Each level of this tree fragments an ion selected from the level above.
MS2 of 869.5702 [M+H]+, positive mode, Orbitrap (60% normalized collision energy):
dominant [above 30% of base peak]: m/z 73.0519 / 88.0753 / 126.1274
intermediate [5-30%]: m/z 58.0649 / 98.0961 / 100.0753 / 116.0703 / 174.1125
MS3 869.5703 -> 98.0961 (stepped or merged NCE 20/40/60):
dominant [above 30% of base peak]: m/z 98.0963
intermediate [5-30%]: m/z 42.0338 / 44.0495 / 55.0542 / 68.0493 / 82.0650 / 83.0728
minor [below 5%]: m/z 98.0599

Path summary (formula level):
C46H81N2O13+ -(C40H69NO13)-> C6H12N+
Q: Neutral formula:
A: C46H80N2O13
Q: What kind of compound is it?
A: Carbohydrates and carbohydrate conjugates
Q: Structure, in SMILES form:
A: CCC1OC(=O)CC(O)C(C)C(OC2OC(C)C(O)C(N(C)C)C2O)C(CCN2CC(C)CC(C)C2)CC(C)C(=O)C=CC(C)=CC1COC1OC(C)C(O)C(OC)C1OC
Q: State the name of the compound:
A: Tilmicosin
